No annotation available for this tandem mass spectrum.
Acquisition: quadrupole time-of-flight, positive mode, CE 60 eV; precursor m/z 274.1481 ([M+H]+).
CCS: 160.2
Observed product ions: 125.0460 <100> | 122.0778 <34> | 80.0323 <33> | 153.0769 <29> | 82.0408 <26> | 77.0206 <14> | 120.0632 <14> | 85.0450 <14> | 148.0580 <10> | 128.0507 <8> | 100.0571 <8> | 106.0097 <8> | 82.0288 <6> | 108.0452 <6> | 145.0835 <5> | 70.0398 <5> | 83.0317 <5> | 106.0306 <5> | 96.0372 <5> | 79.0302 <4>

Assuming [M+H]+, what neutral mass results? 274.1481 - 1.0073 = 273.1408 Da.
The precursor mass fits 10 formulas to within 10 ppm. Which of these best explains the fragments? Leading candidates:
C8H18F3N5O2 -1.6 ppm, 32%
C11H17F2N5O +2.6 ppm, 95%
C10H21F2NO5 +7.5 ppm, 59%
C8H21F2N5OS -9.8 ppm, 39%
Since C11H17F2N5O explains more fragment intensity than any rival, it was chosen (+2.6 ppm, RDBE 5).
Working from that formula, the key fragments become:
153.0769 C6H9N4O+, loss of C5H9F2N
125.0460 C4H5N4O+, loss of C7H13F2N
122.0778 C5H10F2N+, loss of C6H8N4O
120.0632 C5H8F2N+, loss of C6H10N4O
85.0450 C5H6F+, loss of C6H12FN5O
80.0323 C2H4F2N+, loss of C9H14N4O
77.0206 C3H3F2+, loss of C8H15N5O
Each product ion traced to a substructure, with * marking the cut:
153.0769 *C(=O)NCc1cnnn1CC
125.0460 *C(=O)NCc1cnnn1*
122.0778 *N1CCCC1C(F)F
120.0632 *N1CCCC1C(F)F
Final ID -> CCn1nncc1CNC(=O)N1CCCC1C(F)F | C11H17F2N5O
